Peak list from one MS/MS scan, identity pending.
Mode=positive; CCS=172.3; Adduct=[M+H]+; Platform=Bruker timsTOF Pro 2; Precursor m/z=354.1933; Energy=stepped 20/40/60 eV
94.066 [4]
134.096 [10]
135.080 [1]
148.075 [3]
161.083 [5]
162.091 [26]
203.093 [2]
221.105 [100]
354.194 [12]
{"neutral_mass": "353.1852", "precursor_ion": "C19H24N5O2+", "fragments": "221.105 C10H13N4O2+; 162.091 C10H12NO+; 161.083 C8H9N4+; 134.096 C9H12N+; 94.066 C6H8N+", "formula": "C19H23N5O2", "rdbe": "11", "groups": "ester; pyridine; pyrimidine", "smiles": "Cc1ccc(C(C)(C)OC(=O)CCc2c(C)nc3ncnn3c2C)cn1"}
